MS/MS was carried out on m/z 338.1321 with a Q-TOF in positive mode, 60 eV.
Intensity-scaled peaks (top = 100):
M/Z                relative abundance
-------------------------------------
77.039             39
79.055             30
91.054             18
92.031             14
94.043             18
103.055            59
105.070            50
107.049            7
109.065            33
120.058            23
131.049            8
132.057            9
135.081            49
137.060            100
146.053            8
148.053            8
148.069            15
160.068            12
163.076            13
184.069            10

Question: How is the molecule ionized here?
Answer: [M+H]+
Question: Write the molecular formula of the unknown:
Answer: C16H17F2N3O3
Question: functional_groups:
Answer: amide, methoxy, benzene ring, pyrazole
Question: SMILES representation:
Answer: COc1ccc2c(c1)OCC(C(=O)Nc1cnn(CC(F)F)c1)C2
